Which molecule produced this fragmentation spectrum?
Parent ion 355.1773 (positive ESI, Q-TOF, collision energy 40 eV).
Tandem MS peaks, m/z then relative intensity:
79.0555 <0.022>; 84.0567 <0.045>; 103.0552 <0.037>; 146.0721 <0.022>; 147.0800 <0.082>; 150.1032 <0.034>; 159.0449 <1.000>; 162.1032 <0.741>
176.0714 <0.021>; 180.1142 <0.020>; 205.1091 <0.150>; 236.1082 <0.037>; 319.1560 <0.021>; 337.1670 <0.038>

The [M+H]+ assignment implies a neutral mass of 355.1773 - 1.0073 = 354.1700 Da.
How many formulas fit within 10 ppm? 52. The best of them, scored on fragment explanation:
C12H22N10OS +0.4 ppm, 99%
C19H22N4O3 +2.4 ppm, 99%
C14H23ClN8O +4.8 ppm, 99%
C13H23N8O2P +5.3 ppm, 100%
C12H19FN10O2 +6.7 ppm, 99%
Rather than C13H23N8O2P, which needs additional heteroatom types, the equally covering C19H22N4O3 is selected (+2.4 ppm, RDBE 11).
Working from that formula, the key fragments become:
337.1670 C19H21N4O2+, loss of water (H2O)
236.1082 C16H14NO+, loss of C3H9N3O2
205.1091 C10H13N4O+, loss of C9H10O2
162.1032 C9H12N3+, loss of C10H11NO3
159.0449 C10H7O2+, loss of C9H16N4O
103.0552 C8H7+, loss of C11H16N4O3
84.0567 C3H6N3+, loss of C16H17NO3
Interpreted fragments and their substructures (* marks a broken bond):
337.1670 *C1CC(c2nncn2C)CC1CNC(=O)c1oc2ccccc2c1C
205.1091 *C(=O)NCC1CC(c2nncn2C)CC1*
162.1032 *CC1CC(c2nncn2C)CC1*
159.0449 *C(=O)c1oc2ccccc2c1C
The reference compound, Cc1c(C(=O)NCC2CC(c3nncn3C)CC2O)oc2ccccc12, has the formula C19H22N4O3.
